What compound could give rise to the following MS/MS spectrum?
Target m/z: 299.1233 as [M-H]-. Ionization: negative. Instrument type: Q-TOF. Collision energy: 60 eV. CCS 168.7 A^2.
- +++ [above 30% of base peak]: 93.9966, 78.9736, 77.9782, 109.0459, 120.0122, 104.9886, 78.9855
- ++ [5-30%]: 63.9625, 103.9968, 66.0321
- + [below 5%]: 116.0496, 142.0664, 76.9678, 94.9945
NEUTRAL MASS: 300.1308
PRECURSOR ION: C14H20FN2O2S-
FRAGMENTS: 93.9966 CH4NO2S-, 78.9736 HNO2S-, 77.9782 CH2O2S-
FORMULA: C14H21FN2O2S
RDBE: 5
GROUPS: secondary amine, sulfonamide, benzene ring, aryl fluoride
SMILES: C1C(NC(C)Cc2ccccc2F)CC1NS(C)(=O)=O
NAME: N-(3-{[1-(2-fluorophenyl)propan-2-yl]amino}cyclobutyl)methanesulfonamide
